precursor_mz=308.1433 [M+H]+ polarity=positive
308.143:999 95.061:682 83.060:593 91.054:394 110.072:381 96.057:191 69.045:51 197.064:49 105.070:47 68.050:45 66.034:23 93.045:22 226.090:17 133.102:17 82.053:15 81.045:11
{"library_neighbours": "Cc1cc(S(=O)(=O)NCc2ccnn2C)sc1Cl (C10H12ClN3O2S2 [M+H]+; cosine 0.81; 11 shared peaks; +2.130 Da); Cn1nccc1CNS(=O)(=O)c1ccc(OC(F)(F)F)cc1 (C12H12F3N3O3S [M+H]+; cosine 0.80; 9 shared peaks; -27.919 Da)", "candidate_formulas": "C15H18F5N (+0.3 ppm), C8H21N9S2 (-0.4 ppm), C13H15F2N7 (+1.1 ppm), C15H21N3O2S (+1.9 ppm); 32 CHNOPSFCl formulas within 10 ppm", "formula": "C15H21N3O2S", "fragments": "110.072 C5H8N3+, 96.057 C4H6N3+, 95.061 C5H7N2+, 83.060 C4H7N2+, 69.045 C3H5N2+", "smiles": "c1(CNS(=O)(=O)c2ccccc2C(C)(C)C)cnn(C)c1", "name": "2-tert-butyl-N-[(1-methyl-1H-pyrazol-4-yl)methyl]benzene-1-sulfonamide", "instrument": "Bruker timsTOF Pro 2", "collision_energy": "stepped 20/40/60 eV", "ccs": "178.3"}
